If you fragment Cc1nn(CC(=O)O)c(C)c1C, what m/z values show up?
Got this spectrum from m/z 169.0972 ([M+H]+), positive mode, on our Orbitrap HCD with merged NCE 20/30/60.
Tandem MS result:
42.034 (10); 55.054 (12); 56.049 (9); 67.054 (4); 82.065 (4); 95.024 (4); 113.034 (3); 123.091 (100) "C7H11N2+";
169.097 (55) "C8H13N2O2+"
